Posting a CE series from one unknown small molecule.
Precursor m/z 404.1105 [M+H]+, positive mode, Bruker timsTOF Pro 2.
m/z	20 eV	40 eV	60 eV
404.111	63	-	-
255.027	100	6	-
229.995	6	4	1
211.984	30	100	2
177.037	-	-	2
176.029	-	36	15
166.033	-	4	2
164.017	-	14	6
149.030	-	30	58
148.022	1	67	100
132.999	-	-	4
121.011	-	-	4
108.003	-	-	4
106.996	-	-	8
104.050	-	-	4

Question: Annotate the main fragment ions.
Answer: 211.984 C8H6NO2S2+; 149.030 C8H7NS+; 148.022 C8H6NS+
Question: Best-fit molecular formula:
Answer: C19H21N3O3S2
Question: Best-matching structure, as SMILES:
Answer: Cc1ccc(C)c(NC(=O)CN(C)S(=O)(=O)c2ccc3nc(C)sc3c2)c1
